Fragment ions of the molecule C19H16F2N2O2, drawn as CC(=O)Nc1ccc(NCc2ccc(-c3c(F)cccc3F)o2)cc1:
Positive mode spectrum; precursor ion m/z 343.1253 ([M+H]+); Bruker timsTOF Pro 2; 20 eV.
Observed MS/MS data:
x=121.077 | y=11
x=163.085 | y=5
x=193.047 | y=100
CCS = 185.3
